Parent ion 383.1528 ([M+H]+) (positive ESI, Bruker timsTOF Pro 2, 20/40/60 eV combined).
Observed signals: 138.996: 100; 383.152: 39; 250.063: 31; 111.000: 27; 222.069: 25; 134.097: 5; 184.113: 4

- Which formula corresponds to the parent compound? C22H23ClN2O2
- Suggested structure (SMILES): O=C(Nc1ccc2c(c1)CCC2)C1CCN(C(=O)c2ccc(Cl)cc2)CC1
